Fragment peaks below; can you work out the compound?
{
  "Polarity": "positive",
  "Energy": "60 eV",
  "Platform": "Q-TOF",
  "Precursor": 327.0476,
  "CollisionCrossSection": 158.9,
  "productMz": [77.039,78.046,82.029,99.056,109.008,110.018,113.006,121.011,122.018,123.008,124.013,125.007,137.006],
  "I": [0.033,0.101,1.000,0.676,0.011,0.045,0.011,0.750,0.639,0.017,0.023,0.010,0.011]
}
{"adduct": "[M+H]+", "neutral_mass": "326.0395", "fragments": "122.018 C7H6S+; 121.011 C7H5S+; 99.056 C4H7N2O+; 82.029 C4H4NO+; 78.046 C6H6+", "diagnostic_ions": "77.039 = phenyl", "formula": "C13H14N2O4S2", "smiles": "Cc1cc(NC(=O)CSc2ccc(S(C)(=O)=O)cc2)on1", "name": "2-[(4-methanesulfonylphenyl)sulfanyl]-N-(3-methyl-1,2-oxazol-5-yl)acetamide"}
